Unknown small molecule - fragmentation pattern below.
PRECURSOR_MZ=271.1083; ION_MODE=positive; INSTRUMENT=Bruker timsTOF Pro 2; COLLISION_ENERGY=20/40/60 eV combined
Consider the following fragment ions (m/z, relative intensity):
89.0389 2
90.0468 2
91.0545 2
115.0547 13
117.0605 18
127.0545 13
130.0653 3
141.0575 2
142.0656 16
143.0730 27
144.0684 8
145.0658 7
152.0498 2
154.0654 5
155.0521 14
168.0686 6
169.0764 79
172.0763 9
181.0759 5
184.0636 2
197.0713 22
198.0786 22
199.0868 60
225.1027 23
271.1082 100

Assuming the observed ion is [M+H]+, M is 271.1083 - 1.0073 = 270.1010 Da.
At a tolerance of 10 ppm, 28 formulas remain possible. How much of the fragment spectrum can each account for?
C15H14N2O3 +2.2 ppm, 91%
C7H18N4O5S +4.6 ppm, 74%
C9H15N6O2P +6.0 ppm, 91%
C13H11FN6 -7.0 ppm, 74%
C8H11FN8O2 +7.9 ppm, 85%
Equal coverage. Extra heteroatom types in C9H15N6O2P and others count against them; C15H14N2O3 stands (+2.2 ppm, RDBE 10).
Given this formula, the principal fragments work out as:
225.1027 C14H13N2O+, loss of formic acid (or H2O + CO) (CH2O2)
199.0868 C12H11N2O+, loss of C3H4O2
198.0786 C12H10N2O+, loss of C3H5O2
197.0713 C12H9N2O+, loss of C3H6O2 (methyl acetate or propionic acid)
169.0764 C11H9N2+, loss of C4H6O3
127.0545 C10H7+, loss of C5H8N2O3
115.0547 C9H7+, loss of C6H8N2O3
Annotation: CC(Oc1cccc(C=Cc2ccncn2)c1)C(=O)O, C15H14N2O3
